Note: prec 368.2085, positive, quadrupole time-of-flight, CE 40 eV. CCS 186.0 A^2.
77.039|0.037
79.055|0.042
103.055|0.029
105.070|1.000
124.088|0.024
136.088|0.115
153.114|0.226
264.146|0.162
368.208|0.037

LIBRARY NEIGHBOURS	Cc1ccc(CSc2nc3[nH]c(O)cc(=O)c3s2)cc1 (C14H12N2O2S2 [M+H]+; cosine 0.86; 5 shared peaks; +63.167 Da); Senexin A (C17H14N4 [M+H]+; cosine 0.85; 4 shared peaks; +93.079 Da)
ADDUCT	[M+H]+
FORMULA	C20H25N5O2
FRAGMENTS	264.146 C12H18N5O2+, 153.114 C7H13N4+, 136.088 C7H10N3+, 105.070 C8H9+, 79.055 C6H7+
SMILES	Cc1ccc(CN2C(=O)CCC2C(=O)NCc2nnc3n2CCCC3)cc1
